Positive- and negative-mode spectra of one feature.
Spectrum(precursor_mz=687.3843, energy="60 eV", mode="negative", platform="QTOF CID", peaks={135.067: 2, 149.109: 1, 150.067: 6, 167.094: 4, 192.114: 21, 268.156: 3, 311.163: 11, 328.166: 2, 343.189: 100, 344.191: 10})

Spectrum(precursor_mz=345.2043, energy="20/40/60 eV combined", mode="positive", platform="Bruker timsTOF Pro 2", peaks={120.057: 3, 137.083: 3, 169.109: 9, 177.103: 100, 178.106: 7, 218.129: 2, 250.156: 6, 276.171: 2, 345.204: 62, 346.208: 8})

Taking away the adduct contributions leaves 344.1958 from 687.3843 as [2M-H]-, 344.1970 from 345.2043 as [M+H]+.
{"formula": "C17H24N6O2", "fragments": "from the [M+H]+ precursor, 250.156 C13H20N3O2+; 177.103 C10H13N2O+; 169.109 C7H13N4O+; 120.057 C6H6N3+", "name": "5-[(2S,4R)-1-(3-cyclohexyl-1H-pyrazole-5-carbonyl)-4-methoxypyrrolidin-2-yl]-1H-1,2,4-triazole", "smiles": "COC1CC(c2ncn[nH]2)N(C(=O)c2cc(C3CCCCC3)n[nH]2)C1"}
